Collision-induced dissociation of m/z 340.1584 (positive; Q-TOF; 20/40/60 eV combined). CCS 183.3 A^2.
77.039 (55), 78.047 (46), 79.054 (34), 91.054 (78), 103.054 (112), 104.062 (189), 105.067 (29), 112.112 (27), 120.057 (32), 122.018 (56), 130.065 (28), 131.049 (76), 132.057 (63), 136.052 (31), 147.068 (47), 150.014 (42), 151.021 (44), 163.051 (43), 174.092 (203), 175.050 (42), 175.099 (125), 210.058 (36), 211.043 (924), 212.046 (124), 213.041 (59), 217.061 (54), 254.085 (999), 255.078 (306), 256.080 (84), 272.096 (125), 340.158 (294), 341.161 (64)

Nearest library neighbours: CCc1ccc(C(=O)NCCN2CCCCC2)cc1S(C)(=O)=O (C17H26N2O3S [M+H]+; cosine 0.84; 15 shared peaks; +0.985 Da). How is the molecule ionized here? [M+H]+. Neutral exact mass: 339.1504. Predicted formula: C17H25NO4S. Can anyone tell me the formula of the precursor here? C17H26NO4S+. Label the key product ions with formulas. 272.096 C12H18NO4S+, 254.085 C12H16NO3S+, 211.043 C10H11O3S+, 174.092 C11H12NO+, 131.049 C9H7O+, 104.062 C8H8+, 103.054 C8H7+, 91.054 C7H7+. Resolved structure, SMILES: CCc1ccc(C(=O)N2CCOCC2(C)CC)cc1S(C)(=O)=O.
